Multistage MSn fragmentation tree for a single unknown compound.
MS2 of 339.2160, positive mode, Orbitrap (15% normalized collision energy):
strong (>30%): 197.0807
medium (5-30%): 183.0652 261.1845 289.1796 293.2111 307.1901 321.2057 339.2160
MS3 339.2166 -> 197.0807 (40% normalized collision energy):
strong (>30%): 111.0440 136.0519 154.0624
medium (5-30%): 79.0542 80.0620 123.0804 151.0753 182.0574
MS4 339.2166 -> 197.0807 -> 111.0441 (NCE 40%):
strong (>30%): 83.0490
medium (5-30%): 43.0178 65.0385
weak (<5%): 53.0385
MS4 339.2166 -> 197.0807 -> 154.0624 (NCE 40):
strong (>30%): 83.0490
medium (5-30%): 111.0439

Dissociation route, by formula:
C19H31O5+ -(C9H18O)-> C10H13O4+ -(C4H6O2)-> C6H7O2+
C19H31O5+ -(C9H18O)-> C10H13O4+ -(C2H3O)-> C8H10O3+
Q: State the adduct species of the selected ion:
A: [M+H]+
Q: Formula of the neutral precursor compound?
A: C19H30O5
Q: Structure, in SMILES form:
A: COC1=C(OC)C(=O)C(CCCCCCCCCCO)=C(C)C1=O
Q: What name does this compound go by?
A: idebenone
